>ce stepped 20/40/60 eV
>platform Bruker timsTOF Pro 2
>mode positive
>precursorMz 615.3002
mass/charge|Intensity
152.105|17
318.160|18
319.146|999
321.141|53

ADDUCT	[2M+Na]+
FORMULA	C15H24N2O2S
SMILES	CC(Cc1ccsc1)NC(=O)NC1CCCCC1CO
